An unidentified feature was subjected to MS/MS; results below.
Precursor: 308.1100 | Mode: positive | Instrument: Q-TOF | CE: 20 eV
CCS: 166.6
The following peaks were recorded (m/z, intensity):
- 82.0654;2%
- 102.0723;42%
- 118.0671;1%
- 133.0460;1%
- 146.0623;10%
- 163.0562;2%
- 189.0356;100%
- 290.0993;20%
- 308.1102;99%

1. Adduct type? [M+H]+
2. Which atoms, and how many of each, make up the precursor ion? C16H16F2NO3+
3. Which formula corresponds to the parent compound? C16H15F2NO3
4. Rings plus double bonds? 9
5. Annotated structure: O=C(c1ccc(-c2ccccc2F)o1)N1CC(F)CC1CO
